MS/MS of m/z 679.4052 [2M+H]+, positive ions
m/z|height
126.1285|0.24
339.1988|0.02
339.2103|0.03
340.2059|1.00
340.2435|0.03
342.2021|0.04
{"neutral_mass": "339.1980", "formula": "C17H29N3O2S", "fragments": "126.1285 C8H16N+", "name": "N-{4-[(1-ethyl-3-methylpiperidin-4-yl)amino]phenyl}propane-1-sulfonamide", "smiles": "CCCS(=O)(=O)Nc1ccc(NC2CCN(CC)CC2C)cc1", "instrument": "Bruker timsTOF Pro 2", "collision_energy": "stepped 20/40/60 eV", "ccs": "262.1"}
